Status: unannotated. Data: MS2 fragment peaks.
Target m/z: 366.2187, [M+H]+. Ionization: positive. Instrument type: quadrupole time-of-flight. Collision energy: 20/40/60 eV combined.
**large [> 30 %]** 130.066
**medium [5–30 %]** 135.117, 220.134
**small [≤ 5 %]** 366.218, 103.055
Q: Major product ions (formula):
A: 220.134 C13H18NO2+, 135.117 C10H15+, 130.066 C9H8N+
Q: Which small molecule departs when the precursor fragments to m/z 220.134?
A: C9H10N2
Q: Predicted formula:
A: C22H27N3O2
Q: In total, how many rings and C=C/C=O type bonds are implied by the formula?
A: 11
Q: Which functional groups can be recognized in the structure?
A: amide; benzene ring; indole
Q: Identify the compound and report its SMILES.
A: c1ccc2[nH]c(CNC(=O)CNC(=O)C34CC5CC(CC(C5)C3)C4)cc2c1
